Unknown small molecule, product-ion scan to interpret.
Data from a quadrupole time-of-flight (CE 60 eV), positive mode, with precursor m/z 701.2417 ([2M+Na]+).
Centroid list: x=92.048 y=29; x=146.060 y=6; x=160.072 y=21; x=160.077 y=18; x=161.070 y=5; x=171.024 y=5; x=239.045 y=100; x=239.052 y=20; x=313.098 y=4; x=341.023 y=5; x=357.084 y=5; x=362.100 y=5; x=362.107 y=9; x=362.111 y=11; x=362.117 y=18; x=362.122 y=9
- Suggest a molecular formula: C15H21N3O4S
- Give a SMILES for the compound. Cc1noc(C)c1C(C)NS(=O)(=O)N1CCCC1c1ccco1
